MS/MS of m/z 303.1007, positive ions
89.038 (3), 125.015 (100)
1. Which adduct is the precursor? [M+H]+
2. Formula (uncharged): C15H15ClN4O
3. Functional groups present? benzene ring; aryl chloride
4. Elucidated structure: CCCc1nnc2c(=O)n(Cc3ccc(Cl)cc3)ccn12
5. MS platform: Orbitrap ID-X
6. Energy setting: NCE 60%
